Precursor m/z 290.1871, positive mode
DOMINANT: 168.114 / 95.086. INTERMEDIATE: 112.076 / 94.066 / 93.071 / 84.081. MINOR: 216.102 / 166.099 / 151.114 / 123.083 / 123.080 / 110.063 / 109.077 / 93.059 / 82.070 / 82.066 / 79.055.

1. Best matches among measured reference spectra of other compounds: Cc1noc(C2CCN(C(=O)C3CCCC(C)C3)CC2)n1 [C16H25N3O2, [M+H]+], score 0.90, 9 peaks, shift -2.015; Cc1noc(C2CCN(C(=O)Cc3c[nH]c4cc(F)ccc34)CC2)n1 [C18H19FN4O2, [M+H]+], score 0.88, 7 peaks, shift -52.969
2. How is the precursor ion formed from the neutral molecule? [M+H]+
3. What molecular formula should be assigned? C16H23N3O2
4. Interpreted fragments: 168.114 C8H14N3O+, 112.076 C6H10NO+, 95.086 C7H11+
5. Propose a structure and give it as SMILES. Cc1noc(C2CCN(C(=O)C3CC4CCC3C4)CC2)n1
6. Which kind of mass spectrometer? Bruker timsTOF Pro 2
7. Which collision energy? 40 eV
8. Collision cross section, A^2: 170.5
